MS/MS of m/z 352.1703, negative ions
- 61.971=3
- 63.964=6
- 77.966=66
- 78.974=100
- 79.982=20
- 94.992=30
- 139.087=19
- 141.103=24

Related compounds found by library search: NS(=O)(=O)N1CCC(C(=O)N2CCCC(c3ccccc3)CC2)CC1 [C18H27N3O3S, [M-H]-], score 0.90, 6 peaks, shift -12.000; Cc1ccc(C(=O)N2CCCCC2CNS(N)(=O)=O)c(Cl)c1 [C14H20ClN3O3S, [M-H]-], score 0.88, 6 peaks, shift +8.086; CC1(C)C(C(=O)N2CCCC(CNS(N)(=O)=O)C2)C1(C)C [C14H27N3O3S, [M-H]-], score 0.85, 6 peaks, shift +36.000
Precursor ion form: [M-H]-
Which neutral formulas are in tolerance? C17H27N3O3S (+0.7 ppm), C13H26F2N5O2P (-4.6 ppm), C18H28NO4P (+5.6 ppm); 42 CHNOPSFCl formulas within 10 ppm
What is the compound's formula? C17H27N3O3S
Write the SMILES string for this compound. Cc1ccccc1CC(C)N(C)C(=O)C1CCN(S(N)(=O)=O)CC1
Which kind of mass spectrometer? Bruker timsTOF Pro 2
Energy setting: 60 eV
CCS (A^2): 185.7
